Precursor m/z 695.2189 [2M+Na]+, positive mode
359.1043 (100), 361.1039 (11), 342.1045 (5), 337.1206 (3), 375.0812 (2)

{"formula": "C16H20N2O4S", "precursor_ion": "C32H40N4NaO8S2+", "rdbe": "8", "instrument": "Bruker timsTOF Pro 2", "collision_energy": "20 eV", "ccs": "254.3"}
